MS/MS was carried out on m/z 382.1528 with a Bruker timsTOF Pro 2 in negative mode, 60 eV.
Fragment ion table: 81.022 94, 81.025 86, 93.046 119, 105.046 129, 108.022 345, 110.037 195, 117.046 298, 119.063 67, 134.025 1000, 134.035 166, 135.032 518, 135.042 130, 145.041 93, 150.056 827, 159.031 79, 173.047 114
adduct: [M-H]-
precursor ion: C19H20N5O4-
formula: C19H21N5O4
groups: amide; methoxy; benzene ring; pyrazole
smiles: COc1ccc(C(C)NC(=O)c2cnn(-c3ccc(=O)[nH]n3)c2C)c(OC)c1
